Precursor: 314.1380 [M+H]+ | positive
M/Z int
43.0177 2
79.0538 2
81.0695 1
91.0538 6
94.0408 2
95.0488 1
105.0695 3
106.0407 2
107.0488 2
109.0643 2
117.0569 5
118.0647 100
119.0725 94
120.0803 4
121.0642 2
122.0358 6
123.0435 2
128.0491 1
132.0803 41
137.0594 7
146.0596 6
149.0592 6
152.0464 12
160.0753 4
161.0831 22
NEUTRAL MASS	313.1314
CANDIDATE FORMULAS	C18H19NO4 (-2.2 ppm), C12H28NO2PS2 (+2.6 ppm), C10H21ClFN5O3 (-3.1 ppm); 19 CHNOPSFCl formulas within 5 ppm
FORMULA	C18H19NO4
DIAGNOSTIC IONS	91.0538 = benzyl/tropylium
SMILES	COc1cc(CO)ccc1OCC(=O)N1CCc2ccccc21
INSTRUMENT	Orbitrap ID-X
COLLISION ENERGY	NCE 60%
